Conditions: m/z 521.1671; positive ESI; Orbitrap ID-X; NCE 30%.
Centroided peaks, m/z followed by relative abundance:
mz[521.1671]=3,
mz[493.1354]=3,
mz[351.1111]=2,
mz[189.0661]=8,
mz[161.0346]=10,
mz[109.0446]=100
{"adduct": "[M+H]+", "neutral_mass": "520.1581", "fragments": "109.0446 C7H6F+", "formula": "C27H25FN4O4S", "smiles": "c1nc(OCC)ncc1Cc1cn(-c2ccc(C(=O)OCC)cc2)c(SCc2ccc(F)cc2)nc1=O"}
